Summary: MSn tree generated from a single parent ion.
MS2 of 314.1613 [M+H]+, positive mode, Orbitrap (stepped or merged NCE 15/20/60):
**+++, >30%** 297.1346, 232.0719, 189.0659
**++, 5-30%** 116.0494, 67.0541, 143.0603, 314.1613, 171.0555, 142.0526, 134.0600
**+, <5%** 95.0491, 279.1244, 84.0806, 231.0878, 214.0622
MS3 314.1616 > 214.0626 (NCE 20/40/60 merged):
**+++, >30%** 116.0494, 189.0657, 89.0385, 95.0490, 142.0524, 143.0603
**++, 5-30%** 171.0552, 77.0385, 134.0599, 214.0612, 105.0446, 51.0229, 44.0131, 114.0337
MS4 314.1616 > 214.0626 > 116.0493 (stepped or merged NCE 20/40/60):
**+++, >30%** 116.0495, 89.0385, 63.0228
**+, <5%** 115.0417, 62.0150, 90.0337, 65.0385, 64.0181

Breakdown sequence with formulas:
C16H20N5O2+ -(C5H12N2)-> C11H8N3O2+
{"formula": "C16H19N5O2", "smiles": "NC(=O)c1cc(C(=O)NCC(N)C2CC2)nn1-c1ccccc1"}
